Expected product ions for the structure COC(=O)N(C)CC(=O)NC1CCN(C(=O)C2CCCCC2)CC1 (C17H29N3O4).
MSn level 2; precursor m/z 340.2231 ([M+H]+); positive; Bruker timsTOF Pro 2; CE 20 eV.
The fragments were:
STRONG [>30%]: 230.151 [C10H20N3O3+] 340.223 [C17H30N3O4+]
MEDIUM [5-30%]: 83.086 [C6H11+] 102.055 [C4H8NO2+] 130.050 [C5H8NO3+]
WEAK [<5%]: 84.081 [C5H10N+] 111.081 [C7H11O+] 194.155 [C12H20NO+] 308.198 [C16H26N3O3+]
Collision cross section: 179.2
